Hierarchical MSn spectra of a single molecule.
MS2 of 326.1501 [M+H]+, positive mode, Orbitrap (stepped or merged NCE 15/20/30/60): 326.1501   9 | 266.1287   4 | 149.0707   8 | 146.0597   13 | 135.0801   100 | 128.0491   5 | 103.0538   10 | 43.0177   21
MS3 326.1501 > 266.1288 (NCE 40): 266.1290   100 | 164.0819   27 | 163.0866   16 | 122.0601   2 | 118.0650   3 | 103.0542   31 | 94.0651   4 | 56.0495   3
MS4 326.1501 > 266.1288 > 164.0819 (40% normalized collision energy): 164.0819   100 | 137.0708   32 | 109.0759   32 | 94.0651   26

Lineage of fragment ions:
C18H20N3O3+ -(C2H4O2)-> C16H16N3O+ -(C8H6)-> C8H10N3O+
Top-ranked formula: C18H19N3O3. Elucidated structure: COC(C)(c1ccccc1)c1nc(-c2ccc(C)n(C)c2=O)no1.
